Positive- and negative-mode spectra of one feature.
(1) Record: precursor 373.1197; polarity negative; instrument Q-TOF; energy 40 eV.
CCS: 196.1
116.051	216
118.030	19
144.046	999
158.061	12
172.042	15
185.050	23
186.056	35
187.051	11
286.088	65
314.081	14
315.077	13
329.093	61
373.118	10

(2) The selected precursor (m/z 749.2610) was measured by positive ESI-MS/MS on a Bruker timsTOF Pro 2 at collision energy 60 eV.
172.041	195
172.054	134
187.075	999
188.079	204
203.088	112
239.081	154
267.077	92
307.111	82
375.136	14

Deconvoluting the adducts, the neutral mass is 374.1270 from 373.1197 as [M-H]-, 374.1269 from 749.2610 as [2M+H]+.
formula	C22H18N2O4
fragments	from the [2M+H]+ precursor, 267.077 C15H11N2O3+, 239.081 C14H11N2O2+, 187.075 C12H11O2+, 172.041 C10H6NO2+
smiles	COc1ccc(C(NC(=O)c2cc(O)nc3ccccc23)c2ccco2)cc1
